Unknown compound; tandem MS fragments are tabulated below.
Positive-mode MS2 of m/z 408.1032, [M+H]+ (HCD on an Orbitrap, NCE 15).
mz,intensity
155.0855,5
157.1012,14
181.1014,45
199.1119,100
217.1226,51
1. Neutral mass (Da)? 407.0958
2. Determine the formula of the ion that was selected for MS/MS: C20H23ClNO4S+
3. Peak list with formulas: 217.1226 C14H17O2+; 199.1119 C14H15O+; 181.1014 C14H13+; 157.1012 C12H13+; 155.0855 C12H11+
4. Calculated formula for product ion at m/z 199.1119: C14H15O+
5. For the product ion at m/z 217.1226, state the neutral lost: C6H6ClNO2S
6. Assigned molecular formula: C20H22ClNO4S
7. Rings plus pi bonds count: 10
8. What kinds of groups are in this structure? carboxylic acid; sulfonamide; benzene ring; aryl chloride
9. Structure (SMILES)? Cc1ccc2c(c1CCC(=O)O)CCC(NS(=O)(=O)c1ccc(Cl)cc1)C2
10. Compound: terutroban
